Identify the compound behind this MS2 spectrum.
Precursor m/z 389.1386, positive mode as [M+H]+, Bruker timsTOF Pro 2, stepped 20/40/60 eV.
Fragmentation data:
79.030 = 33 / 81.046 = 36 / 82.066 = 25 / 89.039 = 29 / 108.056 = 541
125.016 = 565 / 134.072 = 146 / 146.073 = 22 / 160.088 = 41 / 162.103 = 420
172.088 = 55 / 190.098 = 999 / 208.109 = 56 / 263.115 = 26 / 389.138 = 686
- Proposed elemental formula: C19H21ClN4O3
- Give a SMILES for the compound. O=C(O)CN(Cc1ccc(Cl)cc1)C(=O)C1CCN(c2cnccn2)CC1
